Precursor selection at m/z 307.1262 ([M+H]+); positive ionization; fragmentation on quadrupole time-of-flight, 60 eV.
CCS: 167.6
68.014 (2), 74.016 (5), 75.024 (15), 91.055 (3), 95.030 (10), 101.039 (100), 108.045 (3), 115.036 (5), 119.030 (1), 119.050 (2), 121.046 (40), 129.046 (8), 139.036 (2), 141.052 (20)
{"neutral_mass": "306.1180", "candidate_formulas": "C8H18ClF3N6O (+2.1 ppm), C16H16F2N2O2 (+3.1 ppm), C11H14F4N6 (-8.8 ppm); 39 CHNOPSFCl formulas within 10 ppm", "formula": "C16H16F2N2O2", "precursor_ion": "C16H17F2N2O2+", "fragments": "141.052 C8H7F2+, 115.036 C6H5F2+, 108.045 C6H6NO+, 101.039 C8H5+", "rdbe": "9", "smiles": "Cc1onc(C2CC2)c1C(=O)NC(C)c1ccc(F)cc1F"}
